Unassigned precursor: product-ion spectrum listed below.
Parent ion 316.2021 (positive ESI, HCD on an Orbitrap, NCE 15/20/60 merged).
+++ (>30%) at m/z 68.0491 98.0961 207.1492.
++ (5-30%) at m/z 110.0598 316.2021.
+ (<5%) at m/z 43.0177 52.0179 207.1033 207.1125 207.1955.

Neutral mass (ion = [M+H]+): 316.2021 - 1.0073 = 315.1948 Da.
Against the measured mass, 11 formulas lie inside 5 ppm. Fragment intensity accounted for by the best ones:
C9H27FN7O2P +0.1 ppm, 68%
C18H25N3O2 +0.5 ppm, 99%
C8H23F2N9O2 +1.7 ppm, 68%
C15H26FN3O3 -3.2 ppm, 99%
C13H26ClN7 +3.2 ppm, 89%
Tie-break: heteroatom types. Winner C18H25N3O2 (+0.5 ppm, RDBE 8); runner-up C15H26FN3O3 needs more element kinds.
Subformula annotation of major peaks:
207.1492 C12H19N2O+, loss of C6H7NO
110.0598 C6H8NO+, loss of C12H18N2O
98.0961 C6H12N+, loss of C12H14N2O2
68.0491 C4H6N+, loss of C14H20N2O2
Product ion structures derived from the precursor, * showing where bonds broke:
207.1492 *CC1CCN(Cc2c(C)noc2C)CC1
110.0598 *Cc1c(C)noc1C
It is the C18H25N3O2 compound drawn as Cc1cccnc1OCC1CCN(Cc2c(C)noc2C)CC1.
